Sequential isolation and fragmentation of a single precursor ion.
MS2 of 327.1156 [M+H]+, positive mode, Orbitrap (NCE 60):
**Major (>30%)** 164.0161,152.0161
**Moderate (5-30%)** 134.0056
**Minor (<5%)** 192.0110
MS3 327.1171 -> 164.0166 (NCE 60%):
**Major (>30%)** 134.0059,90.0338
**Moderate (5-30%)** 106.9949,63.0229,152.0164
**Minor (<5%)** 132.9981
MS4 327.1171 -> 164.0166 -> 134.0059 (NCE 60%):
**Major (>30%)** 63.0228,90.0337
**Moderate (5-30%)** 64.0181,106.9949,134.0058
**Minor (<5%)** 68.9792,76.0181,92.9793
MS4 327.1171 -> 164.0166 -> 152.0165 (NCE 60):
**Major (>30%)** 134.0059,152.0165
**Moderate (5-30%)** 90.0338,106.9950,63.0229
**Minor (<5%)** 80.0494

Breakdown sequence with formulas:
C18H19N2O2S+ -(C10H13NO)-> C8H6NOS+ -(CH2O)-> C7H4NS+
C18H19N2O2S+ -(C10H13NO)-> C8H6NOS+ -(C)-> C7H6NOS+
Top-ranked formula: C18H18N2O2S. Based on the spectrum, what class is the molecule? Thienopyridines. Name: 2-{4-OXO-4H,5H-THIENO[3,2-C]PYRIDIN-5-YL}-N-[3-(PROPAN-2-YL)PHENYL]ACETAMIDE. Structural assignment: CC(C)c1cccc(NC(=O)Cn2ccc3sccc3c2=O)c1.
